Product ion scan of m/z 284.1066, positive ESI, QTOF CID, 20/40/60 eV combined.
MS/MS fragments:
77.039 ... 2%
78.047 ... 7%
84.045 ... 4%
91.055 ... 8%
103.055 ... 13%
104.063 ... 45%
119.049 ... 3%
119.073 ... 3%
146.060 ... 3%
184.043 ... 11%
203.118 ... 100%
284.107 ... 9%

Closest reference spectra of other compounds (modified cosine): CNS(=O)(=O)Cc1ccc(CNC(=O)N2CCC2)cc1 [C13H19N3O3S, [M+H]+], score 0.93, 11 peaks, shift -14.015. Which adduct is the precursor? [M+H]+. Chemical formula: C12H17N3O3S. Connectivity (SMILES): NS(=O)(=O)Cc1ccc(CNC(=O)N2CCC2)cc1.
